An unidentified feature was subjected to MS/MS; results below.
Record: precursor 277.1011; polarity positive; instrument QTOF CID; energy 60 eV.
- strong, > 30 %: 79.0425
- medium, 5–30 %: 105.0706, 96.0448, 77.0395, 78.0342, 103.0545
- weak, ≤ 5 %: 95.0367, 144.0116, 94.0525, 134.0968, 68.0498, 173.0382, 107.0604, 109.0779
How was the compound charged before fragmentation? [M+H]+
Formula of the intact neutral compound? C14H16N2O2S
Tentative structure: CC(c1ccccc1)N(C)S(=O)(=O)c1cccnc1
Annotated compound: N-methyl-N-(1-phenylethyl)pyridine-3-sulfonamide
